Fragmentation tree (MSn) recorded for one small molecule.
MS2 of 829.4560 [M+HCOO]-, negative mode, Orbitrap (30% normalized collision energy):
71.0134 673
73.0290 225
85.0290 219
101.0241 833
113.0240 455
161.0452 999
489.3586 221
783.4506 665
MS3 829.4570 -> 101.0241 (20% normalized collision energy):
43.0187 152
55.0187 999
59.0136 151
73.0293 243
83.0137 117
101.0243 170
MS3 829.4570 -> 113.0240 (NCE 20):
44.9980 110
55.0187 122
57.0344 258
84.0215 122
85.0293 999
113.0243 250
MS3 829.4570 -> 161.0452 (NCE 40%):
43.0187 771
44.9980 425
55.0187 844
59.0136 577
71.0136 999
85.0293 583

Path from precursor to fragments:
C42H69O16- -(C38H64O13)-> C4H5O3-
C42H69O16- -(C37H64O13)-> C5H5O3-
C42H69O16- -(C36H60O11)-> C6H9O5-
formula: C41H68O14
class: Steroids and steroid derivatives / Steroidal glycosides
smiles: C123CCC(OC4OCC(O)C(O)C4OC4OC(CO)C(O)C(O)C4O)C(C)(C)C1C(O)CC1C4(C)CC(O)C(C5(C)CCC(C(C)(C)O)O5)C4(C)CCC12C3
name: Astragaloside III
